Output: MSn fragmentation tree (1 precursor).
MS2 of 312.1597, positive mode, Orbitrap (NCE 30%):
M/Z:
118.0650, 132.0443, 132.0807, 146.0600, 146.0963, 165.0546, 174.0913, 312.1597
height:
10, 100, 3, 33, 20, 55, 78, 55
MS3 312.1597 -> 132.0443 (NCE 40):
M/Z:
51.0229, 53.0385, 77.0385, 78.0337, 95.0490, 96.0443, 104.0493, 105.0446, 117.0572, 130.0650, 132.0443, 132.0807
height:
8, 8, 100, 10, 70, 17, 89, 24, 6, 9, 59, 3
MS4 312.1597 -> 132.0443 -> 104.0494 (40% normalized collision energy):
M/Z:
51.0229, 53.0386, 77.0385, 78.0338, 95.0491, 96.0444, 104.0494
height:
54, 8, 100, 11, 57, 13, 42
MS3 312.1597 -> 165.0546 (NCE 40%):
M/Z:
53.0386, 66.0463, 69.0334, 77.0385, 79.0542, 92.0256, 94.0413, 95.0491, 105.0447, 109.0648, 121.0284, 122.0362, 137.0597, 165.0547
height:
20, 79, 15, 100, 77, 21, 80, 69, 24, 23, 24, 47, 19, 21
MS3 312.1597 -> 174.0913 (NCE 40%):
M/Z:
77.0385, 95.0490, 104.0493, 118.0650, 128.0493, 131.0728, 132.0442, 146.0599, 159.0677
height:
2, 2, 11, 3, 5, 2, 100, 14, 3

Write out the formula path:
C19H22NO3+ -(C11H16O2)-> C8H6NO+ -(CO)-> C7H6N+
C19H22NO3+ -(C10H13N)-> C9H9O3+
C19H22NO3+ -(C8H10O2)-> C11H12NO+
Identify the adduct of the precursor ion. [M+H]+. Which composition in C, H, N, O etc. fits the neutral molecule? C19H21NO3. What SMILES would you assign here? c1(C(=O)N2CCCCc3ccccc32)ccc(OC)c(OC)c1.
